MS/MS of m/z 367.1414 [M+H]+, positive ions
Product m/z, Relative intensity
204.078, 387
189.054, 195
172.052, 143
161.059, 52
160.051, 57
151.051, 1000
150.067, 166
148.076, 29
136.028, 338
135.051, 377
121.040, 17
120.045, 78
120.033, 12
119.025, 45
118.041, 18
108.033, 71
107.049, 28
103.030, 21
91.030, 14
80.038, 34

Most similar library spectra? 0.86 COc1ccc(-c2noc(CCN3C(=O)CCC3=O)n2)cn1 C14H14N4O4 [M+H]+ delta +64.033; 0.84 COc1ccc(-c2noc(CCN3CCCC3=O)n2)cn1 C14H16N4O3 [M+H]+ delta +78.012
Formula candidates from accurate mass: C15H27Cl2F3O2 (+0.3 ppm), C19H18N4O4 (+3.6 ppm), C16H22ClF3N2O2 (+5.3 ppm), C13H23FN4O5S (-8.7 ppm); 96 CHNOPSFCl formulas within 10 ppm
Molecular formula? C19H18N4O4
Write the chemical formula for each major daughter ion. 204.078 C10H10N3O2+, 172.052 C9H6N3O+, 151.051 C7H7N2O2+, 150.067 C7H8N3O+, 120.045 C7H6NO+
Give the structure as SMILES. c1(-c2noc(CCN3C(=O)C(C)Oc4ccccc43)n2)ccc(OC)nc1
Instrument: Bruker timsTOF Pro 2
CE: 60 eV
CCS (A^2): 185.9
